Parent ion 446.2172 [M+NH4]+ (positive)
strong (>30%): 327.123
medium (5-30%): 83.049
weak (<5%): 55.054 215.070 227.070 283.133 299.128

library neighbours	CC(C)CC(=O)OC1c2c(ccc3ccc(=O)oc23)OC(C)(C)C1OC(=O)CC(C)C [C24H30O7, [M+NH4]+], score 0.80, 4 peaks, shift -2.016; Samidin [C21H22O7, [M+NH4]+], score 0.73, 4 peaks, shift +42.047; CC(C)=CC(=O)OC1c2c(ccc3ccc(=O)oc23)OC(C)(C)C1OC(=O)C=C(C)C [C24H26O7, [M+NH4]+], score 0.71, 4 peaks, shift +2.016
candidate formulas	C24H28O7 (-0.3 ppm), C17H31ClF2N4O2S (+2.2 ppm), C19H29ClF4N2O2 (-4.7 ppm); 76 CHNOPSFCl formulas within 5 ppm
formula	C24H28O7
fragments	327.123 C19H19O5+, 83.049 C5H7O+
np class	Shikimates and Phenylpropanoids; Coumarins; Pyranocoumarins
smiles	CC=C(C)C(=O)OC1C(OC(=O)CC(C)C)c2c(ccc3ccc(=O)oc23)OC1(C)C
name	Praeruptorin E
instrument	Orbitrap ID-X
collision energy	NCE 15%
